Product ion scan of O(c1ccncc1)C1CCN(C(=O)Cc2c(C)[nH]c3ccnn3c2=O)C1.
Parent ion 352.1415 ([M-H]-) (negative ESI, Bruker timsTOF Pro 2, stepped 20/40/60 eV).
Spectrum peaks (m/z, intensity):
<mz_values>352.1419 257.1037 188.0467 160.0513 132.0449 94.0291</mz_values>
<intensity_values>100 13 88 52 8 47</intensity_values>
